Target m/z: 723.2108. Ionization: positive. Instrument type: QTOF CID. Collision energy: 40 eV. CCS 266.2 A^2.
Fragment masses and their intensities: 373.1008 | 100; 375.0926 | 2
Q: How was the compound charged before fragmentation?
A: [2M+Na]+
Q: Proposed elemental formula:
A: C17H19FN2O3S
